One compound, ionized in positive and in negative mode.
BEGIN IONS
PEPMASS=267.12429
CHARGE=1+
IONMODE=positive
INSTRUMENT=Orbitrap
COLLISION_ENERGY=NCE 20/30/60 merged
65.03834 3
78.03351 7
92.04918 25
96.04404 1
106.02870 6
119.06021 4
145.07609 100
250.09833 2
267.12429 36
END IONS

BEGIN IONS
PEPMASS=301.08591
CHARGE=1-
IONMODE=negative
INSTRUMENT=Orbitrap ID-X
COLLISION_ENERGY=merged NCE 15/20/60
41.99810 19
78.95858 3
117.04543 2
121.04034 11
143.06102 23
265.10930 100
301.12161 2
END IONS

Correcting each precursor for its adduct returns 266.1170 from 267.12429 as [M+H]+; 266.1165 from 301.08591 as [M+Cl]-.
Question: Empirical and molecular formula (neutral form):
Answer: C15H14N4O
Question: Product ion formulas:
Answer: from the [M+H]+ precursor, 145.07609 C9H9N2+, 119.06021 C7H7N2+, 106.02870 C6H4NO+, 78.03351 C5H4N+
Question: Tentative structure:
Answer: CC(NC(=O)c1cccnc1)c1nc2ccccc2[nH]1
